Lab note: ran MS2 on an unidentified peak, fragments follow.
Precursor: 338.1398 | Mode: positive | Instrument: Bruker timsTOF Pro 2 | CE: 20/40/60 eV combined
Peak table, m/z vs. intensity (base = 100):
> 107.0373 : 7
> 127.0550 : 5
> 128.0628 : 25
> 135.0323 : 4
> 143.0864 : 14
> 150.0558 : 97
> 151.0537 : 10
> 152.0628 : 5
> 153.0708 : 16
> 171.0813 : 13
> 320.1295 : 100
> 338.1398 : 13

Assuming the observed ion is [M+H]+, M is 338.1398 - 1.0073 = 337.1325 Da.
10 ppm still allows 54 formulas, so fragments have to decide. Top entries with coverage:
C11H21FN5O4P +3.0 ppm, 90%
C20H19NO4 +3.3 ppm, 96%
C10H17F2N7O4 +4.5 ppm, 95%
C15H20ClN5O2 +5.8 ppm, 96%
C14H20N5O3P +6.4 ppm, 96%
Parsimony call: C20H19NO4 (+3.3 ppm, RDBE 12) beats C15H20ClN5O2, which covers the fragments equally but needs more heteroatom kinds.
Going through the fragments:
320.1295 C20H18NO3+, loss of water (H2O)
171.0813 C12H11O+, loss of C8H9NO3
153.0708 C12H9+, loss of C8H11NO4
151.0537 C12H7+, loss of C8H13NO4
150.0558 C8H8NO2+, loss of C12H12O2
143.0864 C11H11+, loss of C9H9NO4
128.0628 C10H8+, loss of C10H12NO4
Explained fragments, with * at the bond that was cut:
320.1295 *C(=O)c1ccc(NC(=O)C2CC23CCc2ccccc23)cc1OC
171.0813 *C(=O)C1CC12CCc1ccccc12
143.0864 *C1CC12CCc1ccccc12
128.0628 *CC1(*)CCc2ccccc21
The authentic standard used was 4-({2',3'-dihydrospiro[cyclopropane-1,1'-inden]-3-yl}amido)-2-methoxybenzoic acid, C20H19NO4, SMILES COc1cc(NC(=O)C2CC23CCc2ccccc23)ccc1C(=O)O.
